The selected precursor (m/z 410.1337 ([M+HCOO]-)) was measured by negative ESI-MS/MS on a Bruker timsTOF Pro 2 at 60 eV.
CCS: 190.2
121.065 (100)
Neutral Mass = 365.1351
Formula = C18H18F3N3O2
Fragments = 121.065 C8H9O-
Groups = alcohol, benzene ring, pyridine, pyrazole, trifluoromethyl
Smiles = C(O)(COc1cc(C)cc(C)c1)Cn1nc(C(F)(F)F)c2cnccc21
